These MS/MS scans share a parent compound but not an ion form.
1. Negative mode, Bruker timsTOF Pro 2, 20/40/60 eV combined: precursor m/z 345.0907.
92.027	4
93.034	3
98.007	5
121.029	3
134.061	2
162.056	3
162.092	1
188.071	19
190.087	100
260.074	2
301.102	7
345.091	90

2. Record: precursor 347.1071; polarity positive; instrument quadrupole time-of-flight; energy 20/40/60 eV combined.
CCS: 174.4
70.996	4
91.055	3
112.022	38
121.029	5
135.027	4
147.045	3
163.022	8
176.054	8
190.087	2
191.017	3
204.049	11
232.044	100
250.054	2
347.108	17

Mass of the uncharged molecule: 346.0980 from 345.0907 as [M-H]-, 346.0998 from 347.1071 as [M+H]+.
1. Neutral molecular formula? C17H18N2O4S
2. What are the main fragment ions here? from the [M-H]- precursor, 301.102 C16H17N2O2S-, 190.087 C11H12NO2-, 188.071 C11H10NO2-, 98.007 C4H4NS-, 92.027 C6H4O-
3. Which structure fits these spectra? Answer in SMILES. Cc1nc(COc2cccc(C(=O)N3CCCC3C(=O)O)c2)cs1
